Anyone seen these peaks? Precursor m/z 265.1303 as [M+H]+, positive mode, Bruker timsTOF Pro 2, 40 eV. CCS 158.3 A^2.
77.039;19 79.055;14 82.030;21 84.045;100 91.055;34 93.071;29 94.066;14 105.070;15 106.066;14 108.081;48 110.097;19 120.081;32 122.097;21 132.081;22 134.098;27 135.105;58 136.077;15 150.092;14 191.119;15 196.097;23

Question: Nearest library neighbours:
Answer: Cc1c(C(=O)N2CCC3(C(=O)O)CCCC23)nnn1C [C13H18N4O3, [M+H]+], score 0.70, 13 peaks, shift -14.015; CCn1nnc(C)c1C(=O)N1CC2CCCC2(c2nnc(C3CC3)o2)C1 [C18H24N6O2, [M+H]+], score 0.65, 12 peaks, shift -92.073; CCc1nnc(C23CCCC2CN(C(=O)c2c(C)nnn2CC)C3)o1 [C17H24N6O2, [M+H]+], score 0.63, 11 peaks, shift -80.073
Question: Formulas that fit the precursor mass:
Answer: C12H16N4O3 (+3.0 ppm), C12H16F4N2 (-7.3 ppm), C9H20N4O3S (-9.8 ppm); 13 CHNOPSFCl formulas within 10 ppm
Question: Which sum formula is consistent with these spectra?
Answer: C12H16N4O3
Question: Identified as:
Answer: rac-(3aR,6aS)-1-(1-methyl-1H-1,2,3-triazole-4-carbonyl)-octahydrocyclopenta[b]pyrrole-3a-carboxylic acid
Question: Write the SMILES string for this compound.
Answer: Cn1cc(C(=O)N2CCC3(C(=O)O)CCCC23)nn1
